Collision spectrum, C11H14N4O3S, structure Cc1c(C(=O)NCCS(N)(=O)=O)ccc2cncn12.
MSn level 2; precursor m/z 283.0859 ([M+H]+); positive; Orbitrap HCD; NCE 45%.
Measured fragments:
(70.0285,9) "C3H4NO+"; (79.0539,13); (104.0491,6); (106.0649,31); (131.0603,43) "C8H7N2+"; (145.0759,12); (146.0838,52); (147.0911,7); (148.0634,5); (149.0709,14); (151.0170,13) "C3H7N2O3S+"; (159.0553,100) "C9H7N2O+"; (160.0997,6); (188.0821,43) "C10H10N3O+"; (228.0812,6); (283.0869,14) "C11H15N4O3S+"
